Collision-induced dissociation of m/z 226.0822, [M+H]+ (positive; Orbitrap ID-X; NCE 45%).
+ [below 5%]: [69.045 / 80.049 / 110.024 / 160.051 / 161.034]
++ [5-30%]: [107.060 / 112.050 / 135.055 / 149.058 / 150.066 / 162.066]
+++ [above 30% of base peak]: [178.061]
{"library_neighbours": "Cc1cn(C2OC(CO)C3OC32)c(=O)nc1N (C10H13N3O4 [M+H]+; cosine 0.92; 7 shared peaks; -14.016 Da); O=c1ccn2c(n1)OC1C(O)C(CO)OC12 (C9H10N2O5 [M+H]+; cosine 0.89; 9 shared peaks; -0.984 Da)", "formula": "C9H11N3O4", "fragments": "178.061 C8H8N3O2+, 162.066 C8H8N3O+, 161.034 C8H5N2O2+, 160.051 C8H6N3O+, 150.066 C7H8N3O+, 149.058 C7H7N3O+, 135.055 C7H7N2O+, 112.050 C4H6N3O+", "class": "Ethers", "smiles": "N=c1ccn2c(n1)OC1C(O)C(CO)OC12", "name": "Ancitabine"}
